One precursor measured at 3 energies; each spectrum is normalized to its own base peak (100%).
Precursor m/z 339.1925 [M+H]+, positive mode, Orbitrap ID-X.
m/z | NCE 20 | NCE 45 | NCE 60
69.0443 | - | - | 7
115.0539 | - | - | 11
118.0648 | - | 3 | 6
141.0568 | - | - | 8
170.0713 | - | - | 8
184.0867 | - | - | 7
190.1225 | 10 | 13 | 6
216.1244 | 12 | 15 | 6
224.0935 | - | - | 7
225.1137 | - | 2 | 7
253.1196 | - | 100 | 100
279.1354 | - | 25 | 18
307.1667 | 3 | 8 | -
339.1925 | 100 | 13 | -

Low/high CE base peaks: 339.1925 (C18H23N6O+) / 253.1196 (C13H13N6+).
Molecular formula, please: C18H22N6O. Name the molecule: 4-methoxy-1-[4-methyl-5-(3-phenyl-1H-pyrazol-5-yl)-4H-1,2,4-triazol-3-yl]piperidine. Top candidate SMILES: COC1CCN(c2nnc(-c3cc(-c4ccccc4)n[nH]3)n2C)CC1.
